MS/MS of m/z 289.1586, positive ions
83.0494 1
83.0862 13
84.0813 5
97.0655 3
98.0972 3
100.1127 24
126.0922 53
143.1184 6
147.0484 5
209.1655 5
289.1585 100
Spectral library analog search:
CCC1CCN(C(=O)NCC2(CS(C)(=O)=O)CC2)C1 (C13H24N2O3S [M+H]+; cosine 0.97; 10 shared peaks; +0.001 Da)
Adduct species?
[M+H]+
Write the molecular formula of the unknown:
C13H24N2O3S
Give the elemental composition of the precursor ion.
C13H25N2O3S+
Major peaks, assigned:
209.1655 C12H21N2O+, 143.1184 C7H15N2O+, 126.0922 C7H12NO+, 100.1127 C6H14N+, 83.0862 C6H11+
Predicted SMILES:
CC1(C)CCN(C(=O)NCC2(CS(C)(=O)=O)CC2)C1
Instrument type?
Bruker timsTOF Pro 2
CE:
20/40/60 eV combined
Collision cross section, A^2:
167.2
